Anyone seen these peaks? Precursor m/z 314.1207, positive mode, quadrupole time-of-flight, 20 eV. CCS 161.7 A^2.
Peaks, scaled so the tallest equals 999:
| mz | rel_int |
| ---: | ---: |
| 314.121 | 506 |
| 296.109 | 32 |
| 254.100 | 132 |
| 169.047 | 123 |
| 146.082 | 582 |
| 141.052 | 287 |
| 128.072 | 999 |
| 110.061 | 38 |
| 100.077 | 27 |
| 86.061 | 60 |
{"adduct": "[M+H]+", "neutral_mass": "313.1126", "precursor_ion": "C15H18F2NO4+", "fragments": "254.100 C13H14F2NO2+; 169.047 C9H7F2O+; 146.082 C6H12NO3+; 141.052 C8H7F2+; 128.072 C6H10NO2+", "neutral_losses": "C2H4O2 (acetic acid) to 254.100", "diagnostic_ions": "100.077 = methylene-morpholinium", "formula": "C15H17F2NO4", "rdbe": "7", "smiles": "O=C(O)CC1CN(C(=O)CCc2cc(F)ccc2F)CCO1"}
